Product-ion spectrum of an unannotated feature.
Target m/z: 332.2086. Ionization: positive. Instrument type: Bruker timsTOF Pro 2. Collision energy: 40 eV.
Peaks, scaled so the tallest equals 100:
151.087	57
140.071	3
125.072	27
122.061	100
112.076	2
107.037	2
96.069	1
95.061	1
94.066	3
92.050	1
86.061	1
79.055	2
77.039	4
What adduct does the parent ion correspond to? [M+H]+. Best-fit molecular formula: C17H25N5O2. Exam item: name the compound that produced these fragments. [(6-methoxypyridin-2-yl)methyl]({[(2S,3S)-4-methyl-3-(1-methyl-1H-pyrazol-5-yl)morpholin-2-yl]methyl})amine. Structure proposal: COc1cccc(CNCC2OCCN(C)C2c2ccnn2C)n1.
